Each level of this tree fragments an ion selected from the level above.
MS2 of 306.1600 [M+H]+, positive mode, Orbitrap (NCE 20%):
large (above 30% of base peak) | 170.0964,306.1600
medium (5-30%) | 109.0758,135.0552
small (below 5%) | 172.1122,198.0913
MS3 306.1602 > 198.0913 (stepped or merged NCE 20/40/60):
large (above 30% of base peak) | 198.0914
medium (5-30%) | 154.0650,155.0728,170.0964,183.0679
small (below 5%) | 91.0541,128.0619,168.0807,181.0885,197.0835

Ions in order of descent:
C19H20N3O+ -(C6H8N2)-> C13H12NO+
FORMULA: C19H19N3O
SMILES: Cc1ccc(-n2cccc2CC(=O)NCc2ccncc2)cc1
NAME: 2-[1-(4-METHYLPHENYL)-1H-PYRROL-2-YL]-N-[(PYRIDIN-4-YL)METHYL]ACETAMIDE
